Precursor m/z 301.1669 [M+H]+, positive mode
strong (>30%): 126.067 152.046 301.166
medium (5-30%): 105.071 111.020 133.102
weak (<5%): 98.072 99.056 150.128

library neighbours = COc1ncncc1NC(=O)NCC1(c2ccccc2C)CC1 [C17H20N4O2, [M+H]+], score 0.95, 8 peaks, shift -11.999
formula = C16H20N4O2
fragments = 152.046 C6H6N3O2+, 150.128 C10H16N+, 133.102 C10H13+, 126.067 C5H8N3O+, 105.071 C8H9+, 99.056 C4H7N2O+
rdbe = 9
smiles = c1(C)cccc(C(C)CNC(=O)Nc2cncnc2OC)c1
instrument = Bruker timsTOF Pro 2
collision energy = 20/40/60 eV combined
ccs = 175.0
